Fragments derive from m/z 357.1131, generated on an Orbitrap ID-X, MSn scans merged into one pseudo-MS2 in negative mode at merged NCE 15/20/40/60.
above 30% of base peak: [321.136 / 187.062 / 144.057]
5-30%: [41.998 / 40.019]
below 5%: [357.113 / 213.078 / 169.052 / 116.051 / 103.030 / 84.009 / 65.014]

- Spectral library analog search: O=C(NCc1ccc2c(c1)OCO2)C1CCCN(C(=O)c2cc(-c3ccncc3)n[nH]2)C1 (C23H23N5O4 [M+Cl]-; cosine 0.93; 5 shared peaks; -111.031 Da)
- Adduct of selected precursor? [M+Cl]-
- Formulas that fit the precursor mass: C15H27FO2S2 (+0.2 ppm), C18H18N4O2 (+2.2 ppm), C10H19F5N4O2 (+2.7 ppm), C17H23ClN2O2 (-3.4 ppm); 22 CHNOPSFCl formulas within 5 ppm
- State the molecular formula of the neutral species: C18H18N4O2
- Any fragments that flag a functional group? 41.998 = cyanate
- Structural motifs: amide, alcohol, benzene ring, pyridine, pyrazole
- Structure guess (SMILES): O=C(NC(CO)Cc1ccccc1)c1cc(-c2ccccn2)n[nH]1
